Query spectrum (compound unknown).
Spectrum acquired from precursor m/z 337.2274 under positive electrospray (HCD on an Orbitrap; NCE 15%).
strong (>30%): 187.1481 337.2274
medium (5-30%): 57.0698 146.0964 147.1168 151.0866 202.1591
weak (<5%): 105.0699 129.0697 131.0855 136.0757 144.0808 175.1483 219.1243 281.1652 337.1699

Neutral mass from [M+H]+: 337.2274 - 1.0073 = 336.2201 Da.
We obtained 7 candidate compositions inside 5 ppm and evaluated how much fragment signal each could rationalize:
C22H28N2O -0.1 ppm, 98%
C19H29FN2O2 -3.5 ppm, 97%
C15H25FN8 +4.5 ppm, 85%
Scoring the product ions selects C22H28N2O (mass error -0.1 ppm, RDBE 10).
So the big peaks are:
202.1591 C14H20N+, loss of C8H9NO
187.1481 C14H19+, loss of C8H10N2O
147.1168 C11H15+, loss of C11H14N2O
146.0964 C10H12N+, loss of C12H17NO
136.0757 C8H10NO+, loss of C14H19N
131.0855 C10H11+, loss of C12H18N2O
57.0698 C4H9+, loss of C18H20N2O; butyl cation
With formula C22H28N2O, the structure that explains the spectrum is c1cc(CC(C)C=NNC(=O)Cc2ccccc2)ccc1C(C)(C)C.
